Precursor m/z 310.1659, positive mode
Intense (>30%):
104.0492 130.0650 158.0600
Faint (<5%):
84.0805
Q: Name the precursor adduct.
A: [M+H]+
Q: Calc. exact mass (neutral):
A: 309.1590
Q: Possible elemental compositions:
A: C17H27NS2 (+0.4 ppm), C9H20F5N5O (-0.6 ppm), C17H19N5O (-1.1 ppm), C14H20FN5O2 (-4.8 ppm); 11 CHNOPSFCl formulas within 5 ppm
Q: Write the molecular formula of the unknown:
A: C17H19N5O
Q: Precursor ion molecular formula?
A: C17H20N5O+
Q: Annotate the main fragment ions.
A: 158.0600 C10H8NO+; 130.0650 C9H8N+
Q: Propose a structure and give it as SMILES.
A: c1ccc(-c2ncc(CN3CCCC(n4cncn4)C3)o2)cc1
Q: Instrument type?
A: Orbitrap ID-X
Q: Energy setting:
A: NCE 60%
